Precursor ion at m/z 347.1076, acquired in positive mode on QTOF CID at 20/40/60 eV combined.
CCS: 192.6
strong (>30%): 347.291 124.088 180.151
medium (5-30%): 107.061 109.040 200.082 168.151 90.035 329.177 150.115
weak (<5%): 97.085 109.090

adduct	[M+H]+
neutral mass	346.0999
formula	C14H19FN2O5S
